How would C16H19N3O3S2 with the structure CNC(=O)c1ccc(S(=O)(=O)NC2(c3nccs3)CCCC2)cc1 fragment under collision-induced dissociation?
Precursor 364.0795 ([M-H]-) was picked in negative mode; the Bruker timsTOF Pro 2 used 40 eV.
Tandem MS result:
**Low (0-5%)** 81.976 [C3NS-] 222.060 [C11H12NO2S-]
**Mid (5-30%)** 139.993 158.097
**High (30-100%)** 83.991 [C3H2NS-] 215.119
Ion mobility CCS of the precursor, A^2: 186.5
